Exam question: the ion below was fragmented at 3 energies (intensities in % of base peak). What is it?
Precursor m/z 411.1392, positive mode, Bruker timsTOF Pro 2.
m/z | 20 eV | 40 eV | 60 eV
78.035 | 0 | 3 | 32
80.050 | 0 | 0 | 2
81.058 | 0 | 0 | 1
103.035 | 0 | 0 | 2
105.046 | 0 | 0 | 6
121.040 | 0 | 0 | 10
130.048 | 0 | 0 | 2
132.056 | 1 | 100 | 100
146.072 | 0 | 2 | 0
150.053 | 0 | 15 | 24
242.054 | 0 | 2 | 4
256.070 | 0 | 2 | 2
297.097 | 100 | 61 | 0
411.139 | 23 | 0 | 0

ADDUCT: [M+H]+
FORMULA: C17H17F3N6O3
SMILES: COCc1noc(CN2CCC(c3nc(-c4cccnc4)no3)(C(F)(F)F)C2)n1
